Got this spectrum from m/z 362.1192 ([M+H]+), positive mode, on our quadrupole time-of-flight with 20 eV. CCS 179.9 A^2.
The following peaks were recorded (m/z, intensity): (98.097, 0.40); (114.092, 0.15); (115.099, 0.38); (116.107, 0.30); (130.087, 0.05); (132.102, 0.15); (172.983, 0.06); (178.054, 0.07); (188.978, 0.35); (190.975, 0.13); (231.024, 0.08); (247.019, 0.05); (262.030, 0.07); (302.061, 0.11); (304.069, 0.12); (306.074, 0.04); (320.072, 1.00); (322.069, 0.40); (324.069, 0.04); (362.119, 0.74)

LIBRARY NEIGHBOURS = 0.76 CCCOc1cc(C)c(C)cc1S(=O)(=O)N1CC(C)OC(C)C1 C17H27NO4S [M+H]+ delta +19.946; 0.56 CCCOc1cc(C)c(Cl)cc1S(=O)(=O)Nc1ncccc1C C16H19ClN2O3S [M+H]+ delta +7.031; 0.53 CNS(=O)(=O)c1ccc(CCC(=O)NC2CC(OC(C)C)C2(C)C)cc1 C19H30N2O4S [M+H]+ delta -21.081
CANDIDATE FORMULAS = C16H24ClNO4S (+1.3 ppm), C10H19F3N5O4P (-2.1 ppm), C12H20ClN7O2S (+8.7 ppm); 93 CHNOPSFCl formulas within 10 ppm
FORMULA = C16H24ClNO4S
FRAGMENTS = 320.072 C13H19ClNO4S+; 188.978 C7H6ClO2S+; 116.107 C6H14NO+; 115.099 C6H13NO+; 98.097 C6H12N+
NEUTRAL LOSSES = C3H6 (propene) to 320.072
SMILES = CCCOc1cc(C)c(Cl)cc1S(=O)(=O)N1CC(C)OC(C)C1
